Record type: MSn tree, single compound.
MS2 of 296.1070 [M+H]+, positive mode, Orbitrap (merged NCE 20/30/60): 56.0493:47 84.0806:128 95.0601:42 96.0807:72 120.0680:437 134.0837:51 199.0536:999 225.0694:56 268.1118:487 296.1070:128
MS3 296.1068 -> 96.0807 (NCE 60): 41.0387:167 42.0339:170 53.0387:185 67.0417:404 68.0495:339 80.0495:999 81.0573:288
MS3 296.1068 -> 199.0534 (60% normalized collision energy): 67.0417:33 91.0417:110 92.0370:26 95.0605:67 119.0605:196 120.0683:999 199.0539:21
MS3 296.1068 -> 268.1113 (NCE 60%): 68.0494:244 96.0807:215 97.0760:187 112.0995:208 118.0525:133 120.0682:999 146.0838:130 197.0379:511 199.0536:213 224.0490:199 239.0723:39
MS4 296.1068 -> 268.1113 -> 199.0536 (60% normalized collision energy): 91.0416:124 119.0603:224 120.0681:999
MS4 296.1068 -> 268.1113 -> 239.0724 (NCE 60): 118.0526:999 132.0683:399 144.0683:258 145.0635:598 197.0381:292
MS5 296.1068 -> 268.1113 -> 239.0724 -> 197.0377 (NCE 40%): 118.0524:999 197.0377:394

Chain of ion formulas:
C13H18N3O3S+ -(C7H8N2O3S)-> C6H10N+
C13H18N3O3S+ -(C5H7NO)-> C8H11N2O2S+
C13H18N3O3S+ -(CO)-> C12H18N3O2S+ -(C4H7N)-> C8H11N2O2S+
C13H18N3O3S+ -(CO)-> C12H18N3O2S+ -(C2H5)-> C10H13N3O2S+ -(C2H4N)-> C8H9N2O2S+
So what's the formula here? C13H17N3O3S. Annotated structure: CS(=O)(=O)c1ccc(N2CCN(C3CC3)C(=O)C2)nc1. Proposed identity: 1-cyclopropyl-4-(5-methanesulfonylpyridin-2-yl)piperazin-2-one.
